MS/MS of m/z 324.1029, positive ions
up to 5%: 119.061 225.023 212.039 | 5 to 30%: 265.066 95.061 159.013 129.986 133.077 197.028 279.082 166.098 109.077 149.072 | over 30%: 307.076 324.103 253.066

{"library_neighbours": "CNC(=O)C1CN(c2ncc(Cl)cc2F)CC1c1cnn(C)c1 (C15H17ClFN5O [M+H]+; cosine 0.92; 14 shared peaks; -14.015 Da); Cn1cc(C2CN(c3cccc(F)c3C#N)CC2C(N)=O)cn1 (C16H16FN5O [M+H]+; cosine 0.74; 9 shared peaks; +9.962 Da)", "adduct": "[M+H]+", "neutral_mass": "323.0949", "formula": "C14H15ClFN5O", "fragments": "307.076 C14H13ClFN4O+; 279.082 C13H13ClFN4+; 265.066 C12H11ClFN4+; 253.066 C11H11ClFN4+; 197.028 C9H7ClFN2+; 166.098 C8H12N3O+; 159.013 C6H5ClFN2+; 129.986 C5H2ClFN+", "neutral_losses": "H3N (ammonia) to 307.076; CH3NO (formamide (or NH3 + CO)) to 279.082", "groups": "amide, pyridine, pyrrolidine, pyrazole, aryl fluoride, aryl chloride", "name": "(3R,4S)-1-(5-chloro-3-fluoropyridin-2-yl)-4-(1-methyl-1H-pyrazol-4-yl)pyrrolidine-3-carboxamide", "smiles": "Cn1cc(C2CN(c3ncc(Cl)cc3F)CC2C(N)=O)cn1", "instrument": "Bruker timsTOF Pro 2", "collision_energy": "20/40/60 eV combined", "ccs": "171.2"}
